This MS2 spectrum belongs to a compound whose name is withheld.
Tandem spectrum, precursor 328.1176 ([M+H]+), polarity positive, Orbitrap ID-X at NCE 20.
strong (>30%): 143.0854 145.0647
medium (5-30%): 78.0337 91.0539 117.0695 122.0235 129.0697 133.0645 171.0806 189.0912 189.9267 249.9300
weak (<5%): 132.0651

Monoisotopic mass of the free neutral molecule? 327.1107
Formula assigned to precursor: C18H18NO5+
Top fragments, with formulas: 171.0806 C12H11O+; 145.0647 C10H9O+; 143.0854 C11H11+; 133.0645 C9H9O+; 129.0697 C10H9+
Elemental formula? C18H17NO5
Q: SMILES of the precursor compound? O(CC1CC(Cc2ccccc2)C(=O)O1)c1ccccc1[N+](=O)[O-]
Identify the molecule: 3BDO
